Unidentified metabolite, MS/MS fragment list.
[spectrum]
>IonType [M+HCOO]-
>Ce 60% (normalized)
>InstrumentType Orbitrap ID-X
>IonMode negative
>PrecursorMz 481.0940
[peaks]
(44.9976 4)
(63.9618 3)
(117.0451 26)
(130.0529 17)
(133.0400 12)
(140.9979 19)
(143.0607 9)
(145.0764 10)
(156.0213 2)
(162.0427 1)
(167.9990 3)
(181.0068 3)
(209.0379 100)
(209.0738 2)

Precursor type [M+HCOO]-; M(neutral) = 481.0940 - 44.9982 = 436.0958 Da.
Considering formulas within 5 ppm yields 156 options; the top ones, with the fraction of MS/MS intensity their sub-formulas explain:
C20H22ClFN4S2 -0.1 ppm, 100%
C20H16N6O4S +1.0 ppm, 100%
C15H19F3N6O2S2 -1.2 ppm, 100%
C19H21ClN4O4S -3.2 ppm, 100%
Explained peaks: C19H21ClN4O4S ties C20H16N6O4S. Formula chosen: C19H21ClN4O4S (-3.2 ppm, RDBE 11).
The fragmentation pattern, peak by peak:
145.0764 C9H9N2-, loss of C11H13ClN2O6S
133.0400 C7H5N2O-, loss of C13H17ClN2O5S
130.0529 C8H6N2-, loss of C12H16ClN2O6S
117.0451 C7H5N2-, loss of C13H17ClN2O6S
63.9618 O2S-, loss of C20H22ClN4O4
The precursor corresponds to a C19H21ClN4O4S species with structure COc1ccc(Cl)cc1NC(=O)NCCN1c2ccccc2N(C2CC2)S1(=O)=O.
